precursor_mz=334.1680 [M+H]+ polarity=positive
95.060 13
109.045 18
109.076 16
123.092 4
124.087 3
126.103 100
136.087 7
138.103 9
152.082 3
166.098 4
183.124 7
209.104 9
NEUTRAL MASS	333.1601
FORMULA	C16H20FN5O2
FRAGMENTS	126.103 C6H12N3+; 109.076 C6H9N2+; 109.045 C7H6F+
GROUPS	amide, urea, benzene ring, pyrazole, aryl fluoride
SMILES	Cc1nn(C)c(C)c1NC(=O)CNC(=O)NCc1ccc(F)cc1
INSTRUMENT	Bruker timsTOF Pro 2
COLLISION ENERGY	40 eV
CCS	179.1
